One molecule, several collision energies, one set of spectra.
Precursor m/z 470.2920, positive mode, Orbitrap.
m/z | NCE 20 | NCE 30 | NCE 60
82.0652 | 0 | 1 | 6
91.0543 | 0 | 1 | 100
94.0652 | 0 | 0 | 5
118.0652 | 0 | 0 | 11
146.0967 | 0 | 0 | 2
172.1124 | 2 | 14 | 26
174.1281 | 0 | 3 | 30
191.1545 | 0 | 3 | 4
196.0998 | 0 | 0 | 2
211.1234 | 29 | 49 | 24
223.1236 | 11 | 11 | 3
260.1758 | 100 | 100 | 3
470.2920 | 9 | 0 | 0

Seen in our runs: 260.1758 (C15H22N3O+) tops the low-energy scan, 91.0543 (C7H7+) tops the high-energy scan.
1. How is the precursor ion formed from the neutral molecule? [M+H]+
2. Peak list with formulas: 260.1758 C15H22N3O+, 223.1236 C15H15N2+, 211.1234 C14H15N2+, 174.1281 C12H16N+, 172.1124 C12H14N+, 118.0652 C8H8N+, 91.0543 C7H7+
3. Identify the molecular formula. C29H35N5O
4. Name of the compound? N-(1-BENZYLPIPERIDIN-4-YL)-2-{4-[1-(4-METHYLPHENYL)-1H-PYRAZOL-4-YL]-1,2,3,6-TETRAHYDROPYRIDIN-1-YL}ACETAMIDE
5. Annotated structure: Cc1ccc(-n2cc(C3=CCN(CC(=O)NC4CCN(Cc5ccccc5)CC4)CC3)cn2)cc1
